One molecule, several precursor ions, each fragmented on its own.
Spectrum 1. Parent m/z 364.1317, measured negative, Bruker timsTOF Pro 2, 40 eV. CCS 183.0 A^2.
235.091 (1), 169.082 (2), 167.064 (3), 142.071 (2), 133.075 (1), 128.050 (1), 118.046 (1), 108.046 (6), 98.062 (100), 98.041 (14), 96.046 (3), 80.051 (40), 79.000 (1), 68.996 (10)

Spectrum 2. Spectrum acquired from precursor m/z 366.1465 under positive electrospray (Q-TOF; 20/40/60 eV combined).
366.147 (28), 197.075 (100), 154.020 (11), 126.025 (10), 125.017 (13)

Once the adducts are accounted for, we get 365.1390 from 364.1317 as [M-H]-, 365.1392 from 366.1465 as [M+H]+.
1. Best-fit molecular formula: C15H22F3N3O2S
2. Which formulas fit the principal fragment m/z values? from the [M+H]+ precursor, 125.017 C5H5N2S+
3. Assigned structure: Cc1nc(CC(C)C)c(NC(=O)N2CCOC(C(F)(F)F)C2C)s1
